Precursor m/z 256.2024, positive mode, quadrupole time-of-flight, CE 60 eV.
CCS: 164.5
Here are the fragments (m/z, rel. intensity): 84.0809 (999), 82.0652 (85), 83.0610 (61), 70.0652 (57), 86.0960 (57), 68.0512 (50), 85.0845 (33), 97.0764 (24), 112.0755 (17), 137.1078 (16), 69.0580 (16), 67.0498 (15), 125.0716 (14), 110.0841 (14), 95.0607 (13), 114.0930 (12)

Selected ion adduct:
[M+H]+
Based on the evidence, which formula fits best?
C13H25N3O2
Can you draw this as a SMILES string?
CC(O)CN1CCN(C(=O)CN(C)C2CC2)CC1
Compound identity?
2-[cyclopropyl(methyl)amino]-1-[4-(2-hydroxypropyl)piperazin-1-yl]ethan-1-one
